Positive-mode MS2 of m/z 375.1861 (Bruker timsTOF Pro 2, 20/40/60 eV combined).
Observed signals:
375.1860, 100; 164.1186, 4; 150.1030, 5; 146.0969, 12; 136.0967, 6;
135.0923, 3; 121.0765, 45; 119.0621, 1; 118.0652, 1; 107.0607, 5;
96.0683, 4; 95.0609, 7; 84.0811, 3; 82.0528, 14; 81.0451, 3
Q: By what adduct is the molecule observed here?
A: [M+H]+
Q: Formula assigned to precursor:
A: C19H27N4O2S+
Q: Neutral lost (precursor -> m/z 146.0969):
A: C9H15N3O2S
Q: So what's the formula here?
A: C19H26N4O2S
Q: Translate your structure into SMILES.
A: CN1CCCc2ccc(S(=O)(=O)N(C)CC3CCc4nccn4C3)cc21
Q: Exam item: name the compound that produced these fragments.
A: N-({5H,6H,7H,8H-imidazo[1,2-a]pyridin-6-yl}methyl)-N,1-dimethyl-1,2,3,4-tetrahydroquinoline-7-sulfonamide
